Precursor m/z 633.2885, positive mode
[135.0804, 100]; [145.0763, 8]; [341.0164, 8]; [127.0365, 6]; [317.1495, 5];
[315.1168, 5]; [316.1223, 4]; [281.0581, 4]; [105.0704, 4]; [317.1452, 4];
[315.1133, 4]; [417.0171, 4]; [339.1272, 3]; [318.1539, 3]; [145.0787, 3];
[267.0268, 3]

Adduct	[2M+H]+
Neutral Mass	316.1399
Formula	C15H19F3N2O2
Fragments	145.0787 C6H10FN2O+, 135.0804 C9H11O+, 105.0704 C8H9+
Smiles	COc1cc(CNC2CCN(CC(F)(F)F)C2=O)ccc1C
Instrument	Bruker timsTOF Pro 2
Collision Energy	40 eV
Ccs	235.7
